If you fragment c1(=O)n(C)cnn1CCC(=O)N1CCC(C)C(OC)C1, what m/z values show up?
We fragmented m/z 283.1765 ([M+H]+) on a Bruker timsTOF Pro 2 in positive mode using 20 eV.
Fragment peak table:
SMALL, up to 5%: m/z 98.0967, 130.1232, 152.1076
MEDIUM, 5 to 30%: m/z 100.0511, 112.0507, 184.1341
LARGE, over 30%: m/z 154.0614, 283.1774
